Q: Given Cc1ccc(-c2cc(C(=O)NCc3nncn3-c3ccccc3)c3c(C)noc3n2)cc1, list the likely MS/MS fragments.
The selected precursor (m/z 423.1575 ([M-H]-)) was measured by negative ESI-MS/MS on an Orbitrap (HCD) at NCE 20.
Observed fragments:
# Strong [> 30 %]
199.062 [C10H7N4O-] 342.124 423.157 [C24H19N6O2-]
# Medium [5–30 %]
117.045 [C7H5N2-] 182.060 223.087 [C14H11N2O-] 315.113
# Weak [≤ 5 %]
171.067 [C9H7N4-] 396.147
